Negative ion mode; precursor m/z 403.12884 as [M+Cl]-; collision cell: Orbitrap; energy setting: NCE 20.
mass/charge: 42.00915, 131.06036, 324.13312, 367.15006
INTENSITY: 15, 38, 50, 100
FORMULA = C18H20N6O3
SMILES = COCCOc1cc(C(=O)NCc2nnnn2-c2ccc(C)cc2)ccn1
